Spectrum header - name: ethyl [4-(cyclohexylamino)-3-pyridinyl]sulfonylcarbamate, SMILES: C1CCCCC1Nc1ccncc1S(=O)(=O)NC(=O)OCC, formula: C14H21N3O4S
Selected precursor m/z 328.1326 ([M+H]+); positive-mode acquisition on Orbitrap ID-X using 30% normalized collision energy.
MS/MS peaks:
peakList = [(174.033, 5), (200.012, 18), (256.111, 12), (282.091, 100), (328.132, 41)]
